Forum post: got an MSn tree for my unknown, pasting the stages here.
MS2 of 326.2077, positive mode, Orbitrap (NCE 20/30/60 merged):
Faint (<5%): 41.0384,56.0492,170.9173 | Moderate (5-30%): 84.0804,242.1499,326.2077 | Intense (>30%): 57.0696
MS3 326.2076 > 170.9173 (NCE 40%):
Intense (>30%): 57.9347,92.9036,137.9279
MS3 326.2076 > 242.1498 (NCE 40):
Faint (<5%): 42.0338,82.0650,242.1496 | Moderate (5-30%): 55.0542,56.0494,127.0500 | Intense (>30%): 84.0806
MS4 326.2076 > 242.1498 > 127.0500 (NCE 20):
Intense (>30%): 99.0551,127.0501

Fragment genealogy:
C16H28N3O4+ -(C5H8O)-> C11H20N3O3+ -(C6H13NO)-> C5H7N2O2+
- The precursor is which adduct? [M+H]+
- Determine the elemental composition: C16H27N3O4
- Structure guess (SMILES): COCCN1C(=O)CN(C2CCN(C(=O)C(C)(C)C)CC2)C1=O
- What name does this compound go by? 1-[1-(2,2-dimethylpropanoyl)piperidin-4-yl]-3-(2-methoxyethyl)imidazolidine-2,4-dione
